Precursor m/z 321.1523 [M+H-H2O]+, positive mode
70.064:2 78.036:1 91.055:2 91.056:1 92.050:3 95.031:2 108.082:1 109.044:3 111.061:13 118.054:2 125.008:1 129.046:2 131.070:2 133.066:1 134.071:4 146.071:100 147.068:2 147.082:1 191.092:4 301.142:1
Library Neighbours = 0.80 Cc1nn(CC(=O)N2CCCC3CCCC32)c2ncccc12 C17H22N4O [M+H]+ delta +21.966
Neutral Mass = 338.1554
Candidate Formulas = C16H20F2N4O2 (+0.5 ppm), C21H23ClN2 (+1.8 ppm), C16H28F2OS2 (+1.8 ppm), C18H23FO5 (+7.8 ppm), C14H22N6O2S (+9.1 ppm); 46 CHNOPSFCl formulas within 10 ppm
Formula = C16H20F2N4O2
Smiles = Cc1nn(CC(=O)NCC2(O)CCC(F)(F)CC2)c2ncccc12
Instrument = Bruker timsTOF Pro 2
Collision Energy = 40 eV
Ccs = 175.5
